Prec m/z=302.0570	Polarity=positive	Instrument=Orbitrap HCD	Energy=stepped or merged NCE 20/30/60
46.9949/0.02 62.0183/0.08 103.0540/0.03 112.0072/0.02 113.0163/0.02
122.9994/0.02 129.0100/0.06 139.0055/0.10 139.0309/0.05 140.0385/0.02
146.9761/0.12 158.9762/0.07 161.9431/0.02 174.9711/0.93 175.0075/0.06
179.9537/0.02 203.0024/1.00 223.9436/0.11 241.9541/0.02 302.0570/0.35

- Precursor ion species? [M+H]+
- Chemical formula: C11H13Cl2N5O
- Translate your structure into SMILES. CCOc1c(Cl)cc(Cl)cc1CNc1nnnn1C
